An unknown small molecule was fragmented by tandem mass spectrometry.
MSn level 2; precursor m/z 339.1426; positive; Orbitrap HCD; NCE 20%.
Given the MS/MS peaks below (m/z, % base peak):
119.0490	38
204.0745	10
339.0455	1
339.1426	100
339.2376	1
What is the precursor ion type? [M+H]+. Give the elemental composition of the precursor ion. C16H18F3N4O+. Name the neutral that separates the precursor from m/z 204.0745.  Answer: C8H9NO. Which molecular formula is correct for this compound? C16H17F3N4O. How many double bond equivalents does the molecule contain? 9. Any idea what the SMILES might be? Cc1cccc(C(=O)NCc2nnc3n2CCC(C(F)(F)F)C3)c1.
